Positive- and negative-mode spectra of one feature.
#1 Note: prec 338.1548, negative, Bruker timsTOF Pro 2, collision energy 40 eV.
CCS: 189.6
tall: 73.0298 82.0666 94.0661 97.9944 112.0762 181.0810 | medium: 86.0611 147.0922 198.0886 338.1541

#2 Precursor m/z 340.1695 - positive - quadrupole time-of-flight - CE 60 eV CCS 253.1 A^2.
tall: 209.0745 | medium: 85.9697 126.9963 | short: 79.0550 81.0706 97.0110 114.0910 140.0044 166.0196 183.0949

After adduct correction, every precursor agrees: 339.1621 from 338.1548 as [M-H]-, 339.1622 from 340.1695 as [M+H]+.
FORMULA: C16H25N3O3S
FRAGMENTS: from the [M+H]+ precursor, 209.0745 C10H13N2OS+; 166.0196 C7H6N2OS+; 140.0044 C5H4N2OS+; 126.9963 C4H3N2OS+; 79.0550 C6H7+
SMILES: CC(O)C1CN(C(=O)Nc2ncc(C3CCCCC3)s2)CCO1
NAME: N-(5-cyclohexyl-1,3-thiazol-2-yl)-2-(1-hydroxyethyl)morpholine-4-carboxamide
